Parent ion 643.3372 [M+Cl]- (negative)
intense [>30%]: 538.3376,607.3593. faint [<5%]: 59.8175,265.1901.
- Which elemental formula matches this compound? C33H48N6O5
- Main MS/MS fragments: 607.3593 C33H47N6O5-, 538.3376 C30H44N5O4-
- Write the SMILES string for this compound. CCC(C)C(NC(=O)C(CC1CCCCC1)NC(=O)c1ccno1)C(=O)NCc1cccc(C(=O)N2CCC(CN)CC2)c1
- Which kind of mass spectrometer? Orbitrap ID-X
- CE: NCE 30
